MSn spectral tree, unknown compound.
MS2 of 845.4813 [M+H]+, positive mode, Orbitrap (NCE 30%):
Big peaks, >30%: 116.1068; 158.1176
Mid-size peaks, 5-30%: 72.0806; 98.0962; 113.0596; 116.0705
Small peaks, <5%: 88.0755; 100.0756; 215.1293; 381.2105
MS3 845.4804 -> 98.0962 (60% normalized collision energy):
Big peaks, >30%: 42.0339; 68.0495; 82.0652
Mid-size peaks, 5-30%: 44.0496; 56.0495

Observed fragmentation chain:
C43H66FN6O10+ -(C37H54FN5O10)-> C6H12N+
Formula: C43H65FN6O10
Smiles: CCC1OC(=O)C(C)(F)C(=O)C(C)C(OC2OC(C)CC(N(C)C)C2O)C(C)(OC)CC(C)C(=O)C(C)C2N(CCCCn3cc(-c4cccc(N)c4)nn3)C(=O)OC12C
Name: Solithromycin
